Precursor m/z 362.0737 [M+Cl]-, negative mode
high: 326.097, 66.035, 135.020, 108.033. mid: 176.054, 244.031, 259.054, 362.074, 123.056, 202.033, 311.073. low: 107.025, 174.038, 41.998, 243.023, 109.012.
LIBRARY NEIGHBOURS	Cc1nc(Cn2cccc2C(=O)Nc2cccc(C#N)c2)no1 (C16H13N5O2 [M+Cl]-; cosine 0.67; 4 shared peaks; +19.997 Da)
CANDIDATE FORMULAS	C11H16F3N3O5 (+0.3 ppm), C17H17N3O2S (+0.5 ppm), C25H13N (-1.5 ppm), C10H17N9S2 (-1.6 ppm), C8H17F4N3O6 (-3.2 ppm); 27 CHNOPSFCl formulas within 5 ppm
FORMULA	C17H17N3O2S
PRECURSOR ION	C17H17ClN3O2S-
NEUTRAL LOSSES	ClH (hydrogen chloride) to 326.097
SMILES	COc1ccc(NC(=O)CC(c2ccsc2)n2cccc2)cn1
INSTRUMENT	Orbitrap ID-X, MSn scans merged into one pseudo-MS2
COLLISION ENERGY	merged NCE 15/20/40/60
